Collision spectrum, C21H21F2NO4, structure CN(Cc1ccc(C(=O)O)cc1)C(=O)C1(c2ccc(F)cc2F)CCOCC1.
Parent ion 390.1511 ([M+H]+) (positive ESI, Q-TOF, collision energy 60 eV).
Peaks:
# S >30%
127.036
# M 5-30%
107.049, 121.045, 133.044, 135.044, 139.035, 141.050, 151.036, 152.044, 153.049, 164.043, 167.065
# W <5%
77.039, 149.078, 164.036
Ion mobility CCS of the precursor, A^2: 188.3
